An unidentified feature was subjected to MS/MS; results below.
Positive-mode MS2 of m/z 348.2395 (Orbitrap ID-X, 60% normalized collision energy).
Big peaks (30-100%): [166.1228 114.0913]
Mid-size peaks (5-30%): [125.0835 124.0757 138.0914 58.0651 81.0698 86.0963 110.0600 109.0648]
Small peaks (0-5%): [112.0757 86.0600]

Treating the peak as [M+H]+ leaves a neutral of 348.2395 - 1.0073 = 347.2322 Da.
Only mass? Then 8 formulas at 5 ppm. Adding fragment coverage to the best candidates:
C18H29N5O2 +0.3 ppm, 100%
C15H30FN5O3 -3.0 ppm, 100%
C17H33NO6 +4.1 ppm, 50%
C16H34N3O3P -4.5 ppm, 100%
Fragment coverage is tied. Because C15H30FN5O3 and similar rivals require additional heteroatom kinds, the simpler C18H29N5O2 is chosen (+0.3 ppm; RDBE 7).
With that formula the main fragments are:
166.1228 C10H16NO+, loss of C8H14N4O
138.0914 C8H12NO+, loss of C10H18N4O
125.0835 C7H11NO+, loss of C11H19N4O
124.0757 C7H10NO+, loss of C11H20N4O
114.0913 C6H12NO+, loss of C12H18N4O
Cleaved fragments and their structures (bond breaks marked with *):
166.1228 *CCN(C)C(=O)C1CCC(*)CC1
138.0914 *C1CCC(C(=O)N(*)C)CC1
125.0835 *NC1CCC(C(*)=O)CC1
124.0757 *NC1CCC(C(*)=O)CC1
Conclusion: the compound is CN(CCN1CCOCC1)C(=O)C1CCC(Nc2cnccn2)CC1, formula C18H29N5O2.
